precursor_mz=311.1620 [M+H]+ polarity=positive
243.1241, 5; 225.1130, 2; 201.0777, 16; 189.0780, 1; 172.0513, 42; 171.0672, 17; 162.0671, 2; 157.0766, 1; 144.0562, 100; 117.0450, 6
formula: C16H18N6O
fragments: 172.0513 C9H6N3O+, 171.0672 C9H7N4+, 144.0562 C8H6N3+
rdbe: 11
smiles: c1ccc(C(=O)NCC(C)Cn2ccnc2)nc1-n1cccn1
instrument: Bruker timsTOF Pro 2
collision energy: 40 eV
ccs: 165.8
